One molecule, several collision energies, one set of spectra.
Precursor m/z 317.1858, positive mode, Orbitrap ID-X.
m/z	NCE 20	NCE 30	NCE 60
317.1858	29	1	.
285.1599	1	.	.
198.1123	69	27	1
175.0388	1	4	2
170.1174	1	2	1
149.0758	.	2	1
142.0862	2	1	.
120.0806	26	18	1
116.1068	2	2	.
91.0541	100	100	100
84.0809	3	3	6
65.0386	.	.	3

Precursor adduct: [M+H]+. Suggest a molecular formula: C18H24N2O3. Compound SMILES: COC1CCCN(C(=O)C2CC(=O)N(Cc3ccccc3)C2)C1.
